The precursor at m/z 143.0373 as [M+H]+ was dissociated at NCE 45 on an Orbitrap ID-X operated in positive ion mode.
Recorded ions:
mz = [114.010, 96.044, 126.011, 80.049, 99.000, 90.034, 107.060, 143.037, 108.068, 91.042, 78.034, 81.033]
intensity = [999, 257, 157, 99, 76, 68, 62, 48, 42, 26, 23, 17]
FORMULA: C6H7ClN2
SMILES: NCc1ccnc(Cl)c1
